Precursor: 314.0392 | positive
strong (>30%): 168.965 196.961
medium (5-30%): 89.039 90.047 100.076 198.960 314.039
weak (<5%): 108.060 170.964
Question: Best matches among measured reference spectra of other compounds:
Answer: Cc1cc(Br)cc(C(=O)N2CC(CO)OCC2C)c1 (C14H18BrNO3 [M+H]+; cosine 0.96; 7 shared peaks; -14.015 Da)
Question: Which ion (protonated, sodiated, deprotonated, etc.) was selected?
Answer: [M+H]+
Question: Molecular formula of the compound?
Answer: C13H16BrNO3
Question: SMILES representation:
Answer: Cc1ccc(Br)c(C(=O)N2CC(O)CC2CO)c1
Question: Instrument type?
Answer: Bruker timsTOF Pro 2
Question: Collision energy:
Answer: 20/40/60 eV combined
Question: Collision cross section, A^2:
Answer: 158.7
